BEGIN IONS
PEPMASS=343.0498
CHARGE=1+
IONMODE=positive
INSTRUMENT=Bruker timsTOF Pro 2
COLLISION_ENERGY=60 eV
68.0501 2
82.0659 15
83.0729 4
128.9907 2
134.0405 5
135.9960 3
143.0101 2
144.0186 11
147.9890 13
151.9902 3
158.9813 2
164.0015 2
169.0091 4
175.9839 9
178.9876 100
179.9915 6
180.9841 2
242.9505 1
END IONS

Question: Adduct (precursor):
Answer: [M+H]+
Question: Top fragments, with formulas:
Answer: 178.9876 C7H3ClF3+, 144.0186 C7H3F3+, 82.0659 C5H8N+
Question: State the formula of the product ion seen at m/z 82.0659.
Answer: C5H8N+
Question: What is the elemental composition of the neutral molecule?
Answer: C12H14ClF3N2O2S
Question: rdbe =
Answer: 5
Question: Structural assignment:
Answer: NCC1CCN(S(=O)(=O)c2ccc(Cl)cc2C(F)(F)F)C1
